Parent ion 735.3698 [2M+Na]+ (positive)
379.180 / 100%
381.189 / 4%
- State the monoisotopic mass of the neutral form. 356.1900
- Best-fit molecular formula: C21H25FN2O2
- Which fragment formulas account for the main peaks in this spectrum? 379.180 C21H25FN2NaO2+
- Which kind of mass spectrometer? Bruker timsTOF Pro 2
- Energy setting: 60 eV
- Collision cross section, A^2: 266.9
